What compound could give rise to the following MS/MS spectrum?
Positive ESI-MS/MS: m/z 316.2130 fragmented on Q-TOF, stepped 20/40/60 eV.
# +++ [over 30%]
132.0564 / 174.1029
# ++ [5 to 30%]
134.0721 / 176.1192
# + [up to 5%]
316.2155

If [M+H]+ is correct, the neutral compound is 316.2130 - 1.0073 = 315.2057 Da.
Within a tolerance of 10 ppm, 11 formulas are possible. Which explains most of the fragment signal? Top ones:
C17H25N5O -0.6 ppm, 100%
C14H26FN5O2 -4.2 ppm, 42%
C15H30N3O2P -5.8 ppm, 12%
Formula C17H25N5O matches the most product ion signal (-0.6 ppm, 8 rings plus double bonds).
Working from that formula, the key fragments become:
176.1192 C10H14N3+, loss of C7H12N2O
174.1029 C10H12N3+, loss of C7H14N2O
134.0721 C7H8N3+, loss of C10H18N2O
132.0564 C7H6N3+, loss of C10H20N2O
Possible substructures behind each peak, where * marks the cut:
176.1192 *Cc1cnc2c(cnn2C(C)C)c1
174.1029 *Cc1cnc2c(cnn2C(C)C)c1
134.0721 *Cc1cnc2c(cnn2*)c1
132.0564 *Cc1cnc2c(cnn2*)c1
Record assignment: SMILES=CC(C)C1C(=O)NCCN1Cc1cnc2c(cnn2C(C)C)c1; formula=C17H25N5O
